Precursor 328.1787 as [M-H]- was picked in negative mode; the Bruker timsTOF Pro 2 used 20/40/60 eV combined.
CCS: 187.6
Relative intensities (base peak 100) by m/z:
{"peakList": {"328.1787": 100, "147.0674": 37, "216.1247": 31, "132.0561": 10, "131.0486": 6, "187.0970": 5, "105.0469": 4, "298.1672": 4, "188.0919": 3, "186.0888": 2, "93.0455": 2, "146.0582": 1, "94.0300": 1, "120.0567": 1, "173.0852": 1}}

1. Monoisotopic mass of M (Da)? 329.1852
2. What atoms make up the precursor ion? C17H22N5O2-
3. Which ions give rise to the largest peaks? 216.1247 C11H14N5-, 147.0674 C7H7N4-, 132.0561 C7H6N3-
4. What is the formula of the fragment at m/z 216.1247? C11H14N5-
5. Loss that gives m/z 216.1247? C6H8O2
6. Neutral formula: C17H23N5O2
7. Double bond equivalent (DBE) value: 9
8. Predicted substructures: amide; aniline nitrogen; pyrrolidine; imidazole
9. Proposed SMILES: Cc1cn2nc(NC3CCN(C(=O)C4CCCOC4)C3)ccc2n1
